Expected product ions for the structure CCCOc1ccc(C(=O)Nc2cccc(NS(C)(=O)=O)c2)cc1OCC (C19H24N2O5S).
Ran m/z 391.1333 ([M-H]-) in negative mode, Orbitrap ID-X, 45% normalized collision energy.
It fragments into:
>30%: 184.0307,333.0551,241.0615 | 5-30%: 242.0694,76.9698,254.0694,240.0538,78.9855,269.0926,255.0771,319.0393,270.1008
